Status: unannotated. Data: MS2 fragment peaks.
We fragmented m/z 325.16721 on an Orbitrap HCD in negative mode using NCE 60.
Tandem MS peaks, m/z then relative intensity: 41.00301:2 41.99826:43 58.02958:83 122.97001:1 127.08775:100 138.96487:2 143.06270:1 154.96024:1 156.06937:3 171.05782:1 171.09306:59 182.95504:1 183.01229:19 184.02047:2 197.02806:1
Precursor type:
[M-H]-
Formula:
C18H22N4O2
Functional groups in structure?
amide, urea, benzene ring, pyridine, piperidine
Putative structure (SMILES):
CCc1cc(NC(=O)N2CCCC(C(N)=O)C2)c2ccccc2n1
